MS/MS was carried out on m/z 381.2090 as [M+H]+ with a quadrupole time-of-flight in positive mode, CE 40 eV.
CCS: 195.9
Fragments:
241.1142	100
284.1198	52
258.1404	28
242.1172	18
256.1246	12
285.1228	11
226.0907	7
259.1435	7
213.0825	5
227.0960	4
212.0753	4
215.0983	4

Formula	C22H25FN4O
Smiles	C1(NC(=O)N2CCC(c3nccc(-c4ccc(F)cc4)n3)CC2)CC=CCC1
Name	N-(cyclohex-3-en-1-yl)-4-[4-(4-fluorophenyl)pyrimidin-2-yl]piperidine-1-carboxamide
